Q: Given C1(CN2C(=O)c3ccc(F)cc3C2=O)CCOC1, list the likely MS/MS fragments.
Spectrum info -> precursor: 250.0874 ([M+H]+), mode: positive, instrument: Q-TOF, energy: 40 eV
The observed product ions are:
67.055 -- 42 C5H7+
85.065 -- 30 C5H9O+
95.029 -- 110 C6H4F+
120.025 -- 50 C7H3FN+
122.016 -- 87 C7H3FO+
122.040 -- 28 C7H5FN+
123.025 -- 143 C7H4FO+
148.020 -- 455 C8H3FNO+
150.035 -- 42 C8H5FNO+
151.019 -- 580 C8H4FO2+
166.031 -- 26 C8H5FNO2+
178.030 -- 1000 C9H5FNO2+
185.064 -- 26 C12H8FN+
214.067 -- 22 C13H9FNO+
